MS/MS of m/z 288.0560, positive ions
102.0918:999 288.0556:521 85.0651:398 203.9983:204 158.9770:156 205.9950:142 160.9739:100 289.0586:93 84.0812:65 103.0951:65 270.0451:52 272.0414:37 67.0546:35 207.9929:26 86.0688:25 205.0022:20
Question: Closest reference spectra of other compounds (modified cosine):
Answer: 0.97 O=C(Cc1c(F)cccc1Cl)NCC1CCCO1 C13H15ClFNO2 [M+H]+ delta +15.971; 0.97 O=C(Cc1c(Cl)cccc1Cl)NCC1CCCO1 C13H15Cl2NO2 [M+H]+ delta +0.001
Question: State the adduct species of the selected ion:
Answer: [M+H]+
Question: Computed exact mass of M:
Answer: 287.0480
Question: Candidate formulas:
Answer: C13H15Cl2NO2 (+2.6 ppm), C8H14FNO7S (+4.3 ppm), C11H11ClFN3O3 (+5.0 ppm), C7H7F2N9S (-9.0 ppm); 45 CHNOPSFCl formulas within 10 ppm
Question: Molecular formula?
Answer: C13H15Cl2NO2
Question: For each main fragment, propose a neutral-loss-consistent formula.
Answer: 203.9983 C8H8Cl2NO+, 102.0918 C5H12NO+, 85.0651 C5H9O+
Question: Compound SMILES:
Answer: O=C(Cc1ccc(Cl)cc1Cl)NCC1CCCO1
Question: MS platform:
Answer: Bruker timsTOF Pro 2
Question: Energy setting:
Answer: 20 eV
Question: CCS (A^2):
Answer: 163.1
